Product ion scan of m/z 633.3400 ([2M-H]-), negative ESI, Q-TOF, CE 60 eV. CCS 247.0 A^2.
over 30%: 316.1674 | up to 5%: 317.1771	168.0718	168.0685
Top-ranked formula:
C17H23N3O3
What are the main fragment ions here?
316.1674 C17H22N3O3-
Predicted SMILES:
N(C(=O)c1cccnc1N1CCCC1)C1CCC(C(=O)O)CC1
What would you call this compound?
4-[2-(pyrrolidin-1-yl)pyridine-3-amido]cyclohexane-1-carboxylic acid
